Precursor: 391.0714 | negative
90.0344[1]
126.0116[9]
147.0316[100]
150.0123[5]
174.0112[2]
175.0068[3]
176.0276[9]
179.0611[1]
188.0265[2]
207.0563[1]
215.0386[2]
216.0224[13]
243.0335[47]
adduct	[M-H]-
candidate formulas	C11H23Cl2FN6S2 (0.0 ppm), C19H13ClN6O2 (-0.4 ppm), C16H13F5N2O4 (-2.2 ppm), C14H13ClF4N6O (+2.9 ppm), C18H14F2N2O6 (-8.5 ppm); 203 CHNOPSFCl formulas within 10 ppm
formula	C19H13ClN6O2
smiles	Cc1n[nH]c(NC(=O)c2cc(-c3ccco3)n(-c3cccc(Cl)c3)n2)c1C#N
name	1-(3-chlorophenyl)-N-(4-cyano-3-methyl-1H-pyrazol-5-yl)-5-(furan-2-yl)-1H-pyrazole-3-carboxamide
instrument	Bruker timsTOF Pro 2
collision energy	40 eV
ccs	200.7
